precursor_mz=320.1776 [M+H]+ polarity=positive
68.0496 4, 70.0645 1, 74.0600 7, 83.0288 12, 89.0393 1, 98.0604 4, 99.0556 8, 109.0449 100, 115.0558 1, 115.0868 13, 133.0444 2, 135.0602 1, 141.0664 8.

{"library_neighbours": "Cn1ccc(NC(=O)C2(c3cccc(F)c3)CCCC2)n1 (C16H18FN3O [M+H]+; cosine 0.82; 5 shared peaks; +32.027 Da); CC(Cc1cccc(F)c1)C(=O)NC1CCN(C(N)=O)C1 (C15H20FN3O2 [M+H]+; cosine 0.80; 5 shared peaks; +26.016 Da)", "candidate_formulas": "C9H24ClF2N7O (+1.4 ppm), C17H22FN3O2 (+2.3 ppm), C17H25N3OS (-4.7 ppm), C14H23F6N (-9.9 ppm); 23 CHNOPSFCl formulas within 10 ppm", "formula": "C17H22FN3O2", "fragments": "115.0868 C5H11N2O+, 109.0449 C7H6F+, 99.0556 C4H7N2O+", "diagnostic_ions": "109.0449 = fluorobenzyl", "name": "3-acetamido-N-{[1-(4-fluorophenyl)cyclobutyl]methyl}azetidine-1-carboxamide", "smiles": "CC(=O)NC1CN(C(=O)NCC2(c3ccc(F)cc3)CCC2)C1", "instrument": "Bruker timsTOF Pro 2", "collision_energy": "60 eV", "ccs": "170.8"}
